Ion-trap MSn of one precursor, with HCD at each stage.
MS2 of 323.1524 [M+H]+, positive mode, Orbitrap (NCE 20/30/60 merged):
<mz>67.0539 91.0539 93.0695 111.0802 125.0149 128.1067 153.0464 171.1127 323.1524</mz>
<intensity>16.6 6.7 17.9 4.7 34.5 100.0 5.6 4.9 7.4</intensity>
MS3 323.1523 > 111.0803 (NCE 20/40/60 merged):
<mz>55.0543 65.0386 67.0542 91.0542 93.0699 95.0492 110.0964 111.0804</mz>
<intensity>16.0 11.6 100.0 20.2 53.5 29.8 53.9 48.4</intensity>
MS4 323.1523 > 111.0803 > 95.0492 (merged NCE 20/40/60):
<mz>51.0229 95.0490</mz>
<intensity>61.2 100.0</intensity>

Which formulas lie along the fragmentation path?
C17H24ClN2O2+ -(C10H13ClN2O)-> C7H11O+ -(CH4)-> C6H7O+
- Suggest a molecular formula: C17H23ClN2O2
- Give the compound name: N-[1-(4-chlorophenyl)propyl]-2-(hydroxymethyl)-7-azabicyclo[2.2.1]heptane-7-carboxamide
- Assigned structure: CCC(NC(=O)N1C2CCC1C(CO)C2)c1ccc(Cl)cc1
